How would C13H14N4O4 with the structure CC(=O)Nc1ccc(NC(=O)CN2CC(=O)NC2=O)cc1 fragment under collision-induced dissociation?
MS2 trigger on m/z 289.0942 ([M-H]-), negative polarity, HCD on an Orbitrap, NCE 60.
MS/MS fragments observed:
{"m_z": [41.9983, 105.0459, 106.0537, 133.0408, 148.0644, 149.0721, 175.0516], "i": [999, 20, 76, 220, 20, 684, 321]}
